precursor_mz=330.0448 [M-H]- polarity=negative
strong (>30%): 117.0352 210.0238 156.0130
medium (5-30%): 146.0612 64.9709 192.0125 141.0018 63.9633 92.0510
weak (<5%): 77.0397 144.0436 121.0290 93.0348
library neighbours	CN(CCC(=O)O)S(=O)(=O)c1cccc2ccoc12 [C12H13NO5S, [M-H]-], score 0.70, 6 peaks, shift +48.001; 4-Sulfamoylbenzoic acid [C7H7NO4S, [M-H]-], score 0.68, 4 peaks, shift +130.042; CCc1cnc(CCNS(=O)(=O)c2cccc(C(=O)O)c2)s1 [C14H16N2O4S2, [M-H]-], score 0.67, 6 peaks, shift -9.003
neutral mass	331.0514
formula	C16H13NO5S
fragments	210.0238 C9H8NO3S-; 156.0130 C6H6NO2S-; 146.0612 C9H8NO-; 117.0352 C8H5O-; 64.9709 HO2S-
groups	carboxylic acid; sulfonamide; benzene ring; furan
smiles	C(NS(=O)(=O)c1cccc(C(=O)O)c1)c1cc2ccccc2o1
instrument	Bruker timsTOF Pro 2
collision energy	40 eV
ccs	171.4
